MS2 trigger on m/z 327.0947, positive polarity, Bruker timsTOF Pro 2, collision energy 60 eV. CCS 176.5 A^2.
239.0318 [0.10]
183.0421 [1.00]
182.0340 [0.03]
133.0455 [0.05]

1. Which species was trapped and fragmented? [M+H]+
2. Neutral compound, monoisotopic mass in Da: 326.0878
3. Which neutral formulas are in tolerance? C14H24Cl2O2S (+0.1 ppm), C15H13F3N2O3 (-1.2 ppm), C12H14N4O7 (+3.6 ppm), C11H18O11 (+7.7 ppm), C10H20Cl2N6S (+8.3 ppm); 80 CHNOPSFCl formulas within 10 ppm
4. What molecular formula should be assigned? C15H13F3N2O3
5. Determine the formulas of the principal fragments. 239.0318 C12H6F3O2+, 183.0421 C10H6F3+, 182.0340 C10H5F3+
6. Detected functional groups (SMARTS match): amide; benzene ring; furan; trifluoromethyl
7. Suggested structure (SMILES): CNC(=O)CNC(=O)c1ccc(-c2cccc(C(F)(F)F)c2)o1
8. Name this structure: N-methyl-2-({5-[3-(trifluoromethyl)phenyl]furan-2-yl}formamido)acetamide
